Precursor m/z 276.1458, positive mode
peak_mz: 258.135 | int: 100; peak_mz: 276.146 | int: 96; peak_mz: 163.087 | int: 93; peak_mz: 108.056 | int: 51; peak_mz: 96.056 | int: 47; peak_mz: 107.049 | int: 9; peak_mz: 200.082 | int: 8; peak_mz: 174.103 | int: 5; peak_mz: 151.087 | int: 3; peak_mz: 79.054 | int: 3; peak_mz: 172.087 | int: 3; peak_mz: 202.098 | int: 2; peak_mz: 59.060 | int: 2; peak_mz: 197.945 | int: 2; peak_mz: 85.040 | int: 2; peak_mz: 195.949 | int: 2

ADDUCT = [M+H]+
CANDIDATE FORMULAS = C13H17N5O2 (+1.1 ppm), C13H25NOS2 (+2.8 ppm), C10H18FN5O3 (-3.1 ppm); 7 CHNOPSFCl formulas within 5 ppm
FORMULA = C13H17N5O2
PRECURSOR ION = C13H18N5O2+
FRAGMENTS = 258.135 C13H16N5O+, 174.103 C10H12N3+, 163.087 C9H11N2O+, 108.056 C5H6N3+, 96.056 C4H6N3+
RDBE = 8
SMILES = Cc1noc(C2CC(O)C(CNc3cnccn3)C2)n1
INSTRUMENT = Orbitrap ID-X
COLLISION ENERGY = NCE 20
